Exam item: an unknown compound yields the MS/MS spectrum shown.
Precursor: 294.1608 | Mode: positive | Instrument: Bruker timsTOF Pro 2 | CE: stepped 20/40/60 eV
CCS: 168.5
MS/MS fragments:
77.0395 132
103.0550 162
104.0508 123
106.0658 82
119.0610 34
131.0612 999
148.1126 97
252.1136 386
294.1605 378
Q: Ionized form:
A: [M+H]+
Q: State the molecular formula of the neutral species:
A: C18H19N3O
Q: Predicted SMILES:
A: CC(C)N(C(=O)Cn1ncc2ccccc21)c1ccccc1
